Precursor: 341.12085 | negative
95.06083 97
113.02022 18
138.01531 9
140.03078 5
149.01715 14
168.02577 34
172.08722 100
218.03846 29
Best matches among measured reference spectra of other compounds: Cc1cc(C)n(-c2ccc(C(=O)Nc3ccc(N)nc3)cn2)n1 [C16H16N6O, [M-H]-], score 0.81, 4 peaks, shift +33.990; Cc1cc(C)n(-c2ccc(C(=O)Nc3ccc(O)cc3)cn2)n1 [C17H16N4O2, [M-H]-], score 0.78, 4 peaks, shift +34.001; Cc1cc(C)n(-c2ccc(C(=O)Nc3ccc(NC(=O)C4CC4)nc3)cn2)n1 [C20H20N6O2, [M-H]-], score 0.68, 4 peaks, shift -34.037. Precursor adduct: [M-H]-. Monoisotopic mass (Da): 342.1292. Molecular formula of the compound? C18H16F2N4O. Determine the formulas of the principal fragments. 172.08722 C10H10N3-, 140.03078 C7H4F2N-, 113.02022 C6H3F2-, 95.06083 C5H7N2-. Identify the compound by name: N-[(3,5-DIFLUOROPHENYL)METHYL]-6-(3,5-DIMETHYL-1H-PYRAZOL-1-YL)PYRIDINE-3-CARBOXAMIDE. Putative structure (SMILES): Cc1cc(C)n(-c2ccc(C(=O)NCc3cc(F)cc(F)c3)cn2)n1. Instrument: Orbitrap ID-X. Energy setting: 45% (normalized).
